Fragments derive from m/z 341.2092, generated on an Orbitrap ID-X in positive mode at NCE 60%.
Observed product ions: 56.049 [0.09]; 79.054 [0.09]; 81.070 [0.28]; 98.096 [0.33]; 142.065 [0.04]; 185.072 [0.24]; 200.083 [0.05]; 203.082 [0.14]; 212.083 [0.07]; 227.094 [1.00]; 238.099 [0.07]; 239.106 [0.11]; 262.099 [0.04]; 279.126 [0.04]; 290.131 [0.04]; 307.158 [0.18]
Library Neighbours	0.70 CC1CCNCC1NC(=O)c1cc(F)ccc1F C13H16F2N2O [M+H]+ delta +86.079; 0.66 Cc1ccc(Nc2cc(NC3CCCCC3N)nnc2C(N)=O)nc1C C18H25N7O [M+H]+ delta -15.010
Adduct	[M+H]+
Candidate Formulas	C15H33O6P (+1.3 ppm), C18H24N6O (+2.2 ppm), C12H26F2N6O3 (-4.5 ppm); 17 CHNOPSFCl formulas within 5 ppm
Formula	C18H24N6O
Precursor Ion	C18H25N6O+
Fragments	307.158 C18H19N4O+; 239.106 C12H11N6+; 227.094 C12H11N4O+; 98.096 C6H12N+; 81.070 C6H9+
Class	Pyrimidines and pyrimidine derivatives
Smiles	Cc1cccc(Nc2nc(NC3CCCCC3N)ncc2C(N)=O)c1
